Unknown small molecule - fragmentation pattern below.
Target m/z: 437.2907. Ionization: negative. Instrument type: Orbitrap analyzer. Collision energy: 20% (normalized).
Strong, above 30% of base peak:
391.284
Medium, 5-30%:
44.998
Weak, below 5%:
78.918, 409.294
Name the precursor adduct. [M+HCOO]-. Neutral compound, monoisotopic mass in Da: 392.2927. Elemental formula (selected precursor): C25H41O6-. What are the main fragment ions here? 391.284 C24H39O4-; 44.998 CHO2-. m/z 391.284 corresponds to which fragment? C24H39O4-. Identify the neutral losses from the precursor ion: CH2O2 (formic acid from the adduct) to 391.284. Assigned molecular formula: C24H40O4. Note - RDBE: 5. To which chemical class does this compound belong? Lipids and lipid-like molecules > Steroids and steroid derivatives > Bile acids, alcohols and derivatives. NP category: Terpenoids > Steroids. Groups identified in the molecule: carboxylic acid, alcohol, steroid-type tetracycle. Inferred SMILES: CC(CCC(=O)O)C1CCC2C3C(O)CC4CC(O)CCC4(C)C3CCC12C. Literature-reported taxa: Homo sapiens.
